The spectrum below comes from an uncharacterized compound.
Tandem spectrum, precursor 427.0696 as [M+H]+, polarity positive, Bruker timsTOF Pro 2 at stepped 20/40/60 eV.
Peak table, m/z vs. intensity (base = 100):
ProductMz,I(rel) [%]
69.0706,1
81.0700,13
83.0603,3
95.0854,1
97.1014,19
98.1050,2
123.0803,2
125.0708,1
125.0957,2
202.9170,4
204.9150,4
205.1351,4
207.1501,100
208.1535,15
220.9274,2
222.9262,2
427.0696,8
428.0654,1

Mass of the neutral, [M+H]+ basis: 427.0696 - 1.0073 = 426.0623 Da
Allowing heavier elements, C18H23BrN2O3S fits at +2.5 ppm (RDBE 8).
Interpretation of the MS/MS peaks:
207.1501 C12H19N2O+, loss of C6H5BrO2S
205.1351 C12H17N2O+, loss of C6H7BrO2S
202.9170 C6H4BrOS+, loss of C12H20N2O2
97.1014 C7H13+, loss of C11H11BrN2O3S
83.0603 C4H7N2+, loss of C14H17BrO3S
81.0700 C6H9+, loss of C12H15BrN2O3S
Bond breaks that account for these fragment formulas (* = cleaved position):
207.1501 *C(C)(C)c1noc(CC2CCC(C)C2)n1
205.1351 *C(C)(C)c1noc(CC2CCC(C)C2)n1
97.1014 *CC1CCC(C)C1
81.0700 *C1CCC(C)C1
On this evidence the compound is 3-[2-(4-bromobenzenesulfonyl)propan-2-yl]-5-[(3-methylcyclopentyl)methyl]-1,2,4-oxadiazole (C18H23BrN2O3S), SMILES CC1CCC(Cc2nc(C(C)(C)S(=O)(=O)c3ccc(Br)cc3)no2)C1.
